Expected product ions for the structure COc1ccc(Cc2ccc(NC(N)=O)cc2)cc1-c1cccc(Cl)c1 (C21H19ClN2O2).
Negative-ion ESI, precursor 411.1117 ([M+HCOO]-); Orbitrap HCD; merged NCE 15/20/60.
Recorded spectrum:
above 30% of base peak | 44.9977
5-30% | 365.1047
below 5% | 41.9981 / 306.0680 / 307.0757
